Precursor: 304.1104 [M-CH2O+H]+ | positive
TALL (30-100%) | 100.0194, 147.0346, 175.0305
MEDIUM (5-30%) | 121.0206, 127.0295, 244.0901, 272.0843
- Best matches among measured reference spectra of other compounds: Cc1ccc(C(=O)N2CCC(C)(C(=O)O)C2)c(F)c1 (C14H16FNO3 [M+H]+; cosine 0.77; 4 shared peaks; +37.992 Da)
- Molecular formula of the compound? C16H16FN3O4
- Precursor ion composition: C15H15FN3O3+
- Inferred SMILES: COCC1(C(=O)O)CCCN1C(=O)c1cc(F)cc2nccnc12
- Which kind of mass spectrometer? Bruker timsTOF Pro 2
- Collision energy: 20/40/60 eV combined
